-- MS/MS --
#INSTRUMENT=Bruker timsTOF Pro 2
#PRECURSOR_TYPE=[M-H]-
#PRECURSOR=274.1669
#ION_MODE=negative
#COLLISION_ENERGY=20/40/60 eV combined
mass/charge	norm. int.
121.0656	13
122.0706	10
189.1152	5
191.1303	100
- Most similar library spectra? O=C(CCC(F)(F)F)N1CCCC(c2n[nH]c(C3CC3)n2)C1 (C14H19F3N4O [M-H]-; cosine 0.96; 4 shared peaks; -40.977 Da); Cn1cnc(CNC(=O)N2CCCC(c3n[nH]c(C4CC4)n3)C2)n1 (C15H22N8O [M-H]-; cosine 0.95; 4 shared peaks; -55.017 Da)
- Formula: C14H21N5O
- Major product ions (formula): 191.1303 C10H15N4-, 189.1152 C10H13N4-, 122.0706 C6H8N3-
- Compound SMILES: C=CCNC(=O)N1CCCC(c2n[nH]c(C3CC3)n2)C1
